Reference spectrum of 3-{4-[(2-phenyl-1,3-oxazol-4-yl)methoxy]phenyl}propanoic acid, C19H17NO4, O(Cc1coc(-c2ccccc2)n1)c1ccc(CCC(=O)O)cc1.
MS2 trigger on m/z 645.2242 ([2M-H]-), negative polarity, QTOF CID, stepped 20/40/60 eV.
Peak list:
strong (>30%): 322.108 [C19H16NO4-]
medium (5-30%): 120.058 [C8H8O-]
weak (<5%): 250.089 [C16H12NO2-] 164.048
CCS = 243.0
